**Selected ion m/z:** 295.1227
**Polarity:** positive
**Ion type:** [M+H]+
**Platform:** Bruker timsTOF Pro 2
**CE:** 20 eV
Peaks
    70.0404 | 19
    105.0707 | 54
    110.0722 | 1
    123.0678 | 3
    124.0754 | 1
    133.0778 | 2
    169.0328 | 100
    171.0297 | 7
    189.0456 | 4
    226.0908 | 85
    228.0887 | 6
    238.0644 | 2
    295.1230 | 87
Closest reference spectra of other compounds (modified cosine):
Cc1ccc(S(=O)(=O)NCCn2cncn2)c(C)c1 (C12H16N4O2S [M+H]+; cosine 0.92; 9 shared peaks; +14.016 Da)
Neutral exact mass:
294.1150
Write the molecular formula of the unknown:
C13H18N4O2S
Precursor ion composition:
C13H19N4O2S+
Annotate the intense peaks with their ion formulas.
226.0908 C11H16NO2S+; 169.0328 C8H9O2S+; 123.0678 C5H7N4+; 105.0707 C8H9+; 70.0404 C2H4N3+
Inferred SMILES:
O=S(=O)(NC(C)Cn1cncn1)c1ccc(C)cc1C
